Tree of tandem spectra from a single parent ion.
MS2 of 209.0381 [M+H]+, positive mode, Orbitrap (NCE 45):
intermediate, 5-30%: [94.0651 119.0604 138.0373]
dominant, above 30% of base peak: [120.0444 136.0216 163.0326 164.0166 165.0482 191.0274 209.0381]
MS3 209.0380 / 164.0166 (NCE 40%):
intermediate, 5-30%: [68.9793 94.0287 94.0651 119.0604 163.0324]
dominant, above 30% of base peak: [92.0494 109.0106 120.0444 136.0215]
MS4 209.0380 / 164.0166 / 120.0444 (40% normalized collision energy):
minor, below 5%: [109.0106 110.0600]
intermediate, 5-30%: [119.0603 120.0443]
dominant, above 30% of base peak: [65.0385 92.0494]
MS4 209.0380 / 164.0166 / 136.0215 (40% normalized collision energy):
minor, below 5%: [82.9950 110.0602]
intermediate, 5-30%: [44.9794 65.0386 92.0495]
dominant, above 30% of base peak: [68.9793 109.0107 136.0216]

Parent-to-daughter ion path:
C9H9N2O2S+, minus CH3NO gives C8H6NOS+, minus CS gives C7H6NO+
C9H9N2O2S+, minus CH3NO gives C8H6NOS+, minus CO gives C7H6NS+
FORMULA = C9H8N2O2S
SMILES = Cc1ncsc1-c1c[nH]cc1C(=O)O
